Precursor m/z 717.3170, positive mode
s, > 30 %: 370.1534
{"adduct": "[2M+Na]+", "neutral_mass": "347.1634", "formula": "C21H21N3O2", "fragments": "370.1534 C21H21N3NaO2+", "instrument": "Bruker timsTOF Pro 2", "collision_energy": "40 eV", "ccs": "271.6"}
